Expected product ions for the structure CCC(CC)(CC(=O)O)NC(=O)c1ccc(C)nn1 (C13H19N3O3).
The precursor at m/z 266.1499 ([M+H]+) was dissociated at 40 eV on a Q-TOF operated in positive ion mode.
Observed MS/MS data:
TALL, > 30 %: [93.045 [C5H5N2+], 121.040 [C6H5N2O+], 138.067 [C6H8N3O+]]
MEDIUM, 5–30 %: [65.039 [C5H5+], 69.071 [C5H9+], 83.086 [C6H11+], 95.061 [C5H7N2+], 120.056 [C6H6N3+], 123.092]
SHORT, ≤ 5 %: [87.081 [C5H11O+], 111.081 [C7H11O+], 139.051, 178.135 [C10H16N3+]]
